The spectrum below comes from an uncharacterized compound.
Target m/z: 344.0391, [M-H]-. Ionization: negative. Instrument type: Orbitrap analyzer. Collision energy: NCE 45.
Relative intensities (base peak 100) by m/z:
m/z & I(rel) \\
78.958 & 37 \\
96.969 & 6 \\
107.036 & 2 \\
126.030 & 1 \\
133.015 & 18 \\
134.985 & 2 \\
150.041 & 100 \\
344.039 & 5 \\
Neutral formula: C10H12N5O7P. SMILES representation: NC1=NC(=O)C2N=CN(C3OC4COP(=O)(O)OC4C3O)C2=N1.
